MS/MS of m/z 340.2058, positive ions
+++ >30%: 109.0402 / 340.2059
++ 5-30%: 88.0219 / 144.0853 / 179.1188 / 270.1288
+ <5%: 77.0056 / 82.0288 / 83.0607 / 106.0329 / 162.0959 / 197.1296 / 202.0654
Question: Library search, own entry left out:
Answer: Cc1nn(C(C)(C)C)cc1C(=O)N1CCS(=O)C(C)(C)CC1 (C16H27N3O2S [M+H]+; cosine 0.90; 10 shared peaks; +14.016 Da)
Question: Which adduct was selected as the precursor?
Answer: [M+H]+
Question: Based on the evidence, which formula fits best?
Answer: C17H29N3O2S
Question: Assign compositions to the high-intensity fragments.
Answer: 270.1288 C12H20N3O2S+, 179.1188 C10H15N2O+, 109.0402 C5H5N2O+
Question: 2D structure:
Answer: CCC(CC)n1ncc(C(=O)N2CCS(=O)C(C)(C)CC2)c1C
Question: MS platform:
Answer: Bruker timsTOF Pro 2
Question: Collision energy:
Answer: stepped 20/40/60 eV
Question: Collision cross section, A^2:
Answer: 183.3
